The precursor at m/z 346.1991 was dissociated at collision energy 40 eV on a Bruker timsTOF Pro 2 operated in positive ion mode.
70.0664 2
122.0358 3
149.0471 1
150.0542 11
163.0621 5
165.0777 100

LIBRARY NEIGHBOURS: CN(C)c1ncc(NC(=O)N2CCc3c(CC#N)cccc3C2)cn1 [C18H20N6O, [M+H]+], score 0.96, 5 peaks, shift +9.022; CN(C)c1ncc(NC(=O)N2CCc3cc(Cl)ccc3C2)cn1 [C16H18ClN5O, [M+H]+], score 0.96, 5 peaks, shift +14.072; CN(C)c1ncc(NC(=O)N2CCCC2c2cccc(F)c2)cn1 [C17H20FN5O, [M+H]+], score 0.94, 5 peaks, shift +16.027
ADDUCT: [M+H]+
CANDIDATE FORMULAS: C16H23N7O2 (+1.5 ppm), C11H29FN5O4P (-6.7 ppm), C24H24FN (+7.4 ppm), C17H32NO2PS (+7.8 ppm), C10H28ClN7O4 (+7.8 ppm); 33 CHNOPSFCl formulas within 10 ppm
FORMULA: C16H23N7O2
GROUPS: urea, pyrrolidine, pyrimidine
SMILES: c1(N(C)C)ncc(NC(=O)N2CCCC2c2noc(C(C)C)n2)cn1
